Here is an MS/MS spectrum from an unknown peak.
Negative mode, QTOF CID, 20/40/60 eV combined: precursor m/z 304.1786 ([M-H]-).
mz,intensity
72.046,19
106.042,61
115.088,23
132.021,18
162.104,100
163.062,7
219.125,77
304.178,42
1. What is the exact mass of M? 305.1852
2. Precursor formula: C15H22N5O2-
3. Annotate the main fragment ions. 219.125 C11H15N4O-, 162.104 C9H12N3-, 115.088 C5H11N2O-, 106.042 C5H4N3-, 72.046 C3H6NO-
4. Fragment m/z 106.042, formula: C5H4N3-
5. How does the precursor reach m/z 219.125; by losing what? C4H7NO
6. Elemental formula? C15H23N5O2
7. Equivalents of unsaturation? 7
8. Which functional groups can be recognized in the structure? amide, nitrile, urea
9. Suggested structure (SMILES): CNC(=O)CCN(C)C(=O)Nc1cc(C#N)cn1C(C)(C)C
10. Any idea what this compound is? 3-{[(1-tert-butyl-4-cyano-1H-pyrrol-2-yl)carbamoyl](methyl)amino}-N-methylpropanamide
